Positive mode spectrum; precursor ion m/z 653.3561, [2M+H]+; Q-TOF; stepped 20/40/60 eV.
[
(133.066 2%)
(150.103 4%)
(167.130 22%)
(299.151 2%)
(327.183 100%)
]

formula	C18H22N4O2
fragments	327.183 C18H23N4O2+, 167.130 C8H15N4+, 150.103 C8H12N3+
smiles	Cn1c(CNC(=O)Cc2ccc3c(c2)CCO3)nnc1C1CCC1
